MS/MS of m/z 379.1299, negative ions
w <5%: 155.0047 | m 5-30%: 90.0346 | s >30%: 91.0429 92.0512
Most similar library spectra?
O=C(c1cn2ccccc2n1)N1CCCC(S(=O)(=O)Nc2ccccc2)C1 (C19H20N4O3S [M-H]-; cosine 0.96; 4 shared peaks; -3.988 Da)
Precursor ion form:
[M-H]-
Formulas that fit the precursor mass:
C19H22F2N2O2S (+0.4 ppm), C10H25FN4O8S (-1.4 ppm), C11H26FN2O9P (+3.1 ppm), C13H25ClN6O3S (-6.7 ppm); 125 CHNOPSFCl formulas within 10 ppm
What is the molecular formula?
C19H22F2N2O2S
Which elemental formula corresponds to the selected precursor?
C19H21F2N2O2S-
Assign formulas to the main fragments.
91.0429 C6H5N-, 90.0346 C6H4N-
Which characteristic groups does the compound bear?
tertiary amine, aniline nitrogen, sulfonamide, benzene ring, piperidine
What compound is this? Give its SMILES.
O=S(=O)(Nc1ccccc1)C1CCCN(Cc2ccc(C(F)F)cc2)C1
Instrument:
Bruker timsTOF Pro 2
Energy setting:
60 eV
Collision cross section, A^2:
190.8
